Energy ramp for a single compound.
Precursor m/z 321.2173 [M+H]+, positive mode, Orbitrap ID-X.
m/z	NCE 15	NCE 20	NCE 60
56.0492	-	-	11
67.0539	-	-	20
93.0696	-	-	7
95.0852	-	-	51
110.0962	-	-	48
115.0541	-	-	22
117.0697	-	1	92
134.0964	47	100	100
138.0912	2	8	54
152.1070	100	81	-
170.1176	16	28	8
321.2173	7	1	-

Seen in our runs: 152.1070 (C9H14NO+) tops the low-energy scan, 134.0964 (C9H12N+) tops the high-energy scan.
Molecular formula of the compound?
C18H28N2O3
Structure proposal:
O=C(NC(C)C(O)c1ccccc1)C(C)C(OC)C1CCCN1
Identify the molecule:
Dap-NE
